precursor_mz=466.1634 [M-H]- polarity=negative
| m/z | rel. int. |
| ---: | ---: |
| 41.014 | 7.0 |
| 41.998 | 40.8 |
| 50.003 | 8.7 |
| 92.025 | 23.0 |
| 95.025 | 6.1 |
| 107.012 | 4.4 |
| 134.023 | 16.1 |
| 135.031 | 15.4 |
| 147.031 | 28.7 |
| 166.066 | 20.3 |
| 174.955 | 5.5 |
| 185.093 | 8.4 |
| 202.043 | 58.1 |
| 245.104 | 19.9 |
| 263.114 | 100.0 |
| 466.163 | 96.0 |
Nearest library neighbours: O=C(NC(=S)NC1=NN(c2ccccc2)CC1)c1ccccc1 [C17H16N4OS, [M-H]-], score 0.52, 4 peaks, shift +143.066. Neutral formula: C24H26ClN5O3. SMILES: O=C(CCCCCCNC(=O)c1cnc(N(c2ccccc2)c2ccccc2Cl)nc1)NO. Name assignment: Citarinostat. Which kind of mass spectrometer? Orbitrap ID-X, MSn scans merged into one pseudo-MS2. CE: stepped or merged NCE 20/30/40/60.
